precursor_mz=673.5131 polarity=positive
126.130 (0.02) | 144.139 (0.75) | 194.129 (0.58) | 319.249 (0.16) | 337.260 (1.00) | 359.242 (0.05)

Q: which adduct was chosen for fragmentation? [2M+H]+
What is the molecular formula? C18H32N4O2
What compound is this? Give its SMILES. OC1CCCCC1CN(C)C(=O)Nc1cnn(CC(C)C)c1CC
What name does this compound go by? 3-[5-ethyl-1-(2-methylpropyl)-1H-pyrazol-4-yl]-1-[(2-hydroxycyclohexyl)methyl]-1-methylurea
Instrument: Bruker timsTOF Pro 2
Which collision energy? 40 eV
Collision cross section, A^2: 274.0
